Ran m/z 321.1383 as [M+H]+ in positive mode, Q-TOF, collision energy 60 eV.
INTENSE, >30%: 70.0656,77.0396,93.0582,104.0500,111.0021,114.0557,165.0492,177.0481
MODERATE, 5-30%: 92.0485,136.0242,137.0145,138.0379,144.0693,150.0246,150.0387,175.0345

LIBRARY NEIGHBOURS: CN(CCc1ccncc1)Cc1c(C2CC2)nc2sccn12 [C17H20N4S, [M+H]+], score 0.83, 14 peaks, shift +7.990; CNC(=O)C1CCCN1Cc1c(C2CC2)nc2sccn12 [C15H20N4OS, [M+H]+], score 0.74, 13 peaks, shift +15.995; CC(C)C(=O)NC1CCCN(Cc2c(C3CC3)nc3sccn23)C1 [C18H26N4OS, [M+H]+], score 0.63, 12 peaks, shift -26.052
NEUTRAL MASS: 320.1307
FORMULA: C15H20N4O2S
PRECURSOR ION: C15H21N4O2S+
NAME: 3-{2-[({6-cyclopropylimidazo[2,1-b][1,3]thiazol-5-yl}methyl)(methyl)amino]ethyl}-1,3-oxazolidin-2-one
SMILES: CN(CCN1CCOC1=O)Cc1c(C2CC2)nc2sccn12
